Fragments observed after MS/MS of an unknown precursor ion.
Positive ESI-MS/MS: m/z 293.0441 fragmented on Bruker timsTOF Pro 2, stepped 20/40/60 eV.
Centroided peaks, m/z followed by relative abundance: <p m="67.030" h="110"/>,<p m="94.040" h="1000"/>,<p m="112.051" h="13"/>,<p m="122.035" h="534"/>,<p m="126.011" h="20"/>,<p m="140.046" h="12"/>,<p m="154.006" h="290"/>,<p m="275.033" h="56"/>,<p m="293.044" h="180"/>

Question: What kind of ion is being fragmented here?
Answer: [M+H]+
Question: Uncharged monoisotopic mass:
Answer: 292.0363
Question: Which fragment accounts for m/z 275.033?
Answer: C12H8ClN4O2+
Question: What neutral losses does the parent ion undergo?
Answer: H2O (water) to 275.033
Question: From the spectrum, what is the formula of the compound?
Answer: C12H9ClN4O3
Question: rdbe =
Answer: 10
Question: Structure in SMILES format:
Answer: Nc1nccnc1C(=O)Nc1cc(Cl)cc(C(=O)O)c1
Question: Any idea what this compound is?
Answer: 3-(3-aminopyrazine-2-amido)-5-chlorobenzoic acid
